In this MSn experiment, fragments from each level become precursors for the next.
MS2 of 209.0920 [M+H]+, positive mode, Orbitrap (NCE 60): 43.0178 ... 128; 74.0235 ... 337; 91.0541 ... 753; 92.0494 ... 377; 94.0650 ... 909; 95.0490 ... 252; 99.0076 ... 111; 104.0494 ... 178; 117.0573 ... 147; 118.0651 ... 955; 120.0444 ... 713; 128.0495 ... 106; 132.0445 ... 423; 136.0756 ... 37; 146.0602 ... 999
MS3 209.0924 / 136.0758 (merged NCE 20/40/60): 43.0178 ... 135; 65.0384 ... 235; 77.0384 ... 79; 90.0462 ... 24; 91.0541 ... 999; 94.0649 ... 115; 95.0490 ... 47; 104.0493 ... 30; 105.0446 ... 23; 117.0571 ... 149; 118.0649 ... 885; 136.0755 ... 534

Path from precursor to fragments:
C10H13N2O3+, minus C2H3NO2 gives C8H10NO+
{"formula": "C10H12N2O3", "np_class": "Amino acids and Peptides; Small peptides; Aminoacids", "smiles": "c1(N)ccccc1C(=O)CC(N)C(=O)O"}
